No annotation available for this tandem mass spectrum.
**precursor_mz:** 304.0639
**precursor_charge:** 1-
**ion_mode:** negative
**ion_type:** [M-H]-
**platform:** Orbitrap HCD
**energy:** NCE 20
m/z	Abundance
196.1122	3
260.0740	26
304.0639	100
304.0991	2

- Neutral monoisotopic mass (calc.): 305.0722
- Calculated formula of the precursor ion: C15H14NO4S-
- Which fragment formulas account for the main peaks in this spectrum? 260.0740 C14H14NO2S-
- m/z 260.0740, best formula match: C14H14NO2S-
- Neutral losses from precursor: CO2 (carbon dioxide) to 260.0740
- Molecular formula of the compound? C15H15NO4S
- Total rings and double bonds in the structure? 9
- Structural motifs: carboxylic acid, aniline nitrogen, sulfonamide, benzene ring
- Which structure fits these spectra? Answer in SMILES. c1c(C)ccc(C)c1S(=O)(=O)Nc1ccccc1C(=O)O
